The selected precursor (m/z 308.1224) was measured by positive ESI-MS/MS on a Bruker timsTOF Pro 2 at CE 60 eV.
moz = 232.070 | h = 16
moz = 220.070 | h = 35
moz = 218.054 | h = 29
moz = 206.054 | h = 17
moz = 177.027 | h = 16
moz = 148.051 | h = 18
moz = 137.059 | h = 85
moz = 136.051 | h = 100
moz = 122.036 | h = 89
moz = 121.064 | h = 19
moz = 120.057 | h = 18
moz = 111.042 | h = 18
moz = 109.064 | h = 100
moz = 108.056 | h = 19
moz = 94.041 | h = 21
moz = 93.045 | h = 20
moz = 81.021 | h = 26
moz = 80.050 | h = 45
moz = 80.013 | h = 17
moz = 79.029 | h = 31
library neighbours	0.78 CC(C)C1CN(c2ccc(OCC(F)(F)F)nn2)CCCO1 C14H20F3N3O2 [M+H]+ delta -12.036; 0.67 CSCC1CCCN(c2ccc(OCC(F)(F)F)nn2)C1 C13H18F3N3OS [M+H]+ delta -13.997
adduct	[M+H]+
candidate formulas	C12H16F3N3O3 (+2.4 ppm), C10H21F3NO4P (-2.9 ppm), C7H17ClF3N7O (+5.2 ppm); 38 CHNOPSFCl formulas within 10 ppm
formula	C12H16F3N3O3
fragments	220.070 C8H9F3N3O+; 218.054 C8H7F3N3O+; 206.054 C7H7F3N3O+; 148.051 C7H6N3O+; 81.021 C4H3NO+; 80.050 C5H6N+; 80.013 C4H2NO+; 79.029 C4H3N2+
smiles	COCC1CN(c2ccc(OCC(F)(F)F)nn2)CCO1
